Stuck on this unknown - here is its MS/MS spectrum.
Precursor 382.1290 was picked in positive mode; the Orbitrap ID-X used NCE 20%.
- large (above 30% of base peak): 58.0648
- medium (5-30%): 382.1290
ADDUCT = [M]+
FORMULA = C21H20NO6+
SMILES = C[N+]1(C)CCc2cc3c(cc2C1C1OC(=O)c2c1ccc1c2OCO1)OCO3
NAME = l-Bicuculline (methobromide)
